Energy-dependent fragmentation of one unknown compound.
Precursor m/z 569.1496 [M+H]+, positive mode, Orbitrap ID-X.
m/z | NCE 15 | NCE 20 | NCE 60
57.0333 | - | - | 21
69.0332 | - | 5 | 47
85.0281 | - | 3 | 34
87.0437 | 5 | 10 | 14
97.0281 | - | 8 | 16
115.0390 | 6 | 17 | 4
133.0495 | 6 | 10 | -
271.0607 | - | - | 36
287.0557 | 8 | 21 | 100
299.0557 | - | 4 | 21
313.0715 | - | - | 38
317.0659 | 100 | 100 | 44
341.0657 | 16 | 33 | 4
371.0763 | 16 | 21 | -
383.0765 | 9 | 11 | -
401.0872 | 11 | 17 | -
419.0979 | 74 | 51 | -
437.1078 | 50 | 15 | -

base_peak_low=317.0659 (C16H13O7+); base_peak_high=287.0557 (C15H11O6+)
Which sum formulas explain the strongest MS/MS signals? 437.1078 C20H21O11+, 419.0979 C20H19O10+, 401.0872 C20H17O9+, 383.0765 C20H15O8+, 371.0763 C19H15O8+, 341.0657 C18H13O7+, 317.0659 C16H13O7+, 313.0715 C17H13O6+
Proposed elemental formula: C25H28O15
Likely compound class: 1-benzopyrans
Which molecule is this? Polygalaxanthone III
Proposed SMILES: COc1cc2c(=O)c3c(O)c(C4OC(COC5OCC(O)(CO)C5O)C(O)C(O)C4O)c(O)cc3oc2cc1O
